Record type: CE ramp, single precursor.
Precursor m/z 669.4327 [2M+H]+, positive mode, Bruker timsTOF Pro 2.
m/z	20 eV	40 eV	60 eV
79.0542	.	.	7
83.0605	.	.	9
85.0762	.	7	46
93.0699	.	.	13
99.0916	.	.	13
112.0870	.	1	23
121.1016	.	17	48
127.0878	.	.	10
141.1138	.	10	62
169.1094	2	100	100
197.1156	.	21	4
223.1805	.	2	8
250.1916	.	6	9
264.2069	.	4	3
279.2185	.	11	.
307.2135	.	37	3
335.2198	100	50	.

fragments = 335.2198 C16H27N6O2+; 197.1156 C7H13N6O+; 127.0878 C6H11N2O+; 121.1016 C9H13+; 99.0916 C5H11N2+; 93.0699 C7H9+; 85.0762 C4H9N2+
formula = C16H26N6O2
smiles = C(=O)(CCC1CCCCC1)N1CCN(C(=O)Cn2cnnn2)CC1
name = 3-cyclohexyl-1-{4-[2-(1H-1,2,3,4-tetrazol-1-yl)acetyl]piperazin-1-yl}propan-1-one
